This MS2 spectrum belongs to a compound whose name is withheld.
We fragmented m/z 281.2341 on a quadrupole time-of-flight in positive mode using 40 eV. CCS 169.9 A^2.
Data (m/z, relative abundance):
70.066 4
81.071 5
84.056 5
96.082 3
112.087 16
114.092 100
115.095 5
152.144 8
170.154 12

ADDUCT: [M+H]+
FORMULA: C15H28N4O
NAME: {1-[(4-ethyl-5-methyl-4H-1,2,4-triazol-3-yl)methyl]-2-(2-methylpropyl)pyrrolidin-2-yl}methanol
SMILES: CCn1c(C)nnc1CN1CCCC1(CO)CC(C)C
